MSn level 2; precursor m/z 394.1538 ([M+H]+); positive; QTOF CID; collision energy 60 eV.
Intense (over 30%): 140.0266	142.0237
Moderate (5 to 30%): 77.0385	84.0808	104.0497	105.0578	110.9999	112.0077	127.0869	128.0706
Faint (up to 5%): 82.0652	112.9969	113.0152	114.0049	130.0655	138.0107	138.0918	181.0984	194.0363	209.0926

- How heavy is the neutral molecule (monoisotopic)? 393.1455
- Give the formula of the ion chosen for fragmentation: C19H25ClN3O4+
- Anyone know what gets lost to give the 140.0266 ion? C12H18N2O4
- Diagnostic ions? 84.0808 = tetrahydropyridinium (piperidine type), 77.0385 = phenyl
- Formula: C19H24ClN3O4
- Proposed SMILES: CCOC(=O)NC1CCCN(C(=O)C2CC(=O)N(c3ccc(Cl)cc3)C2)C1
